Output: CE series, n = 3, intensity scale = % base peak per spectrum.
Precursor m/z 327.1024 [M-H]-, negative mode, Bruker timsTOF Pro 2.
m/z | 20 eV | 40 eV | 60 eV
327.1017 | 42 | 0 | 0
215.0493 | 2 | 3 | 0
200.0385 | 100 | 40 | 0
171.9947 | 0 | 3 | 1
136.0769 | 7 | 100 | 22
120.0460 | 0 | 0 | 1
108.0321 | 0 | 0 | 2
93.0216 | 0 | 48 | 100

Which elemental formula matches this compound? C14H20N2O5S
Inferred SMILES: CC(C)Oc1cncc(S(=O)(=O)N2CCCC2(C)C(=O)O)c1
